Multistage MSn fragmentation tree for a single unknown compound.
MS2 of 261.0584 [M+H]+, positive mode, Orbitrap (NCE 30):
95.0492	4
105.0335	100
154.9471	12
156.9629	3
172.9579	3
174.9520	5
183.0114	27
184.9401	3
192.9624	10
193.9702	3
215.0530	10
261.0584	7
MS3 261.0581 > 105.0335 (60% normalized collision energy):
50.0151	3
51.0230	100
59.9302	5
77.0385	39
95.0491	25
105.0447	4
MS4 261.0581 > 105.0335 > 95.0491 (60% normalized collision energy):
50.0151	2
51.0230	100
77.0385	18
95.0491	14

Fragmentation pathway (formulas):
C14H13O3S+ -(C7H8O2S)-> C7H5O+
- Chemical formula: C14H12O3S
- Superclass/class: Organooxygen compounds / Carbonyl compounds
- Molecule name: tiaprofenic acid
- Enter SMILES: C(=O)(c1ccccc1)c1ccc(C(C)C(=O)O)s1
